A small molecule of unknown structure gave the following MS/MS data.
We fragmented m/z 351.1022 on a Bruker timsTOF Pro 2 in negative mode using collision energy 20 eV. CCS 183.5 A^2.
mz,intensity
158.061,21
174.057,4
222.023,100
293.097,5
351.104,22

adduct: [M-H]-
neutral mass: 352.1093
precursor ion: C16H19N2O5S-
fragments: 293.097 C14H17N2O3S-; 222.023 C10H8NO3S-; 158.061 C10H8NO-
formula: C16H20N2O5S
rdbe: 8
groups: carboxylic acid; methoxy; sulfonamide; benzene ring; pyridine
smiles: CCC(C)N(CC(=O)O)S(=O)(=O)c1ccc(OC)c2cccnc12
